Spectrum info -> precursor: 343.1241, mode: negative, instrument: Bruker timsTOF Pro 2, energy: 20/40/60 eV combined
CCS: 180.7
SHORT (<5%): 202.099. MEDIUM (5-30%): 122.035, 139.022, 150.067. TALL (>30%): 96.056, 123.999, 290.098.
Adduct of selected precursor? [M-H]-. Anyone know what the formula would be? C17H20N4O2S. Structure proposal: C(#N)CCn1nc(C)cc1NC(=O)C(C)Sc1ccc(OC)cc1.
